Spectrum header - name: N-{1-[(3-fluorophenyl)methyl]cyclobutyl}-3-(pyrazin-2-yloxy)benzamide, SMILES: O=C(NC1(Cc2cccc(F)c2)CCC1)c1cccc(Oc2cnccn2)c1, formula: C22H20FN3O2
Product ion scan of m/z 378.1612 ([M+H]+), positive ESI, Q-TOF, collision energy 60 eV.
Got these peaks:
77.0390 (9), 79.0295 (6), 83.0297 (8), 109.0453 (100), 116.0498 (15), 118.0654 (8), 135.0611 (5), 143.0604 (11), 145.0763 (12), 171.0561 (58), 173.0712 (22), 199.0500 (16)
Ion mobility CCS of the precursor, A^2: 190.2
